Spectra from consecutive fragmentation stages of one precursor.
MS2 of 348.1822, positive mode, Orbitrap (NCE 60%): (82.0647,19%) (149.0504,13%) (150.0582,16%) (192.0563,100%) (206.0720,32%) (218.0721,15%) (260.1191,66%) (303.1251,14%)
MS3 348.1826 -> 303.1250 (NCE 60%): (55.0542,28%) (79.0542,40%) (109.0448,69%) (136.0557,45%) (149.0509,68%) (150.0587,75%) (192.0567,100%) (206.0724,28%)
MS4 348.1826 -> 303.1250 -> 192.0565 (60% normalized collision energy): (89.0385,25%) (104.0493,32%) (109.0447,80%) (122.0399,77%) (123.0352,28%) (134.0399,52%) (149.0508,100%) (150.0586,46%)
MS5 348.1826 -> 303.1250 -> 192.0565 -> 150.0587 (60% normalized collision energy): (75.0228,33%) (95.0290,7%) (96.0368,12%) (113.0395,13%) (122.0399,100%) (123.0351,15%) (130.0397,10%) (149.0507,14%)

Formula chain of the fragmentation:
C17H23FN5O2+ -(C2H7N)-> C15H16FN4O2+ -(C6H9NO)-> C9H7FN3O+ -(CNO)-> C8H7FN2+
Adduct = [M+H]+
Formula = C17H22FN5O2
Smiles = CCNC(=O)N1CCC(Cc2n[nH]c(=O)n2-c2ccccc2F)CC1
